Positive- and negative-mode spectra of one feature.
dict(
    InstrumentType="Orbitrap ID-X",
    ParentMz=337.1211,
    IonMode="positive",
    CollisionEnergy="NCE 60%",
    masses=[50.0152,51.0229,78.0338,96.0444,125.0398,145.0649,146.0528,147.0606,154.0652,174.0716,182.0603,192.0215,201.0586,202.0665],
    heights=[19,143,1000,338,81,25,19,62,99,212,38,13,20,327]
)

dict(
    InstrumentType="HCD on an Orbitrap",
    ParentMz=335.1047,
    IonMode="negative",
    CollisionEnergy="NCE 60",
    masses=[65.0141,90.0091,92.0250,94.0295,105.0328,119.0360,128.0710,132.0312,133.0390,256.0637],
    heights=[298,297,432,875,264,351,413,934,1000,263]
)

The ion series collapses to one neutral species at 336.1138 from 337.1211 as [M+H]+; 336.1120 from 335.1047 as [M-H]-.
formula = C17H13FN6O
fragments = from the [M-H]- precursor, 256.0637 C12H7FN5O-; 133.0390 C5H3N5-; 132.0312 C5H2N5-; 119.0360 C5H3N4-; 94.0295 C5H4NO-
smiles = Fc1cc(CNc2ncnc3[nH]ncc23)ccc1Oc1cccnc1
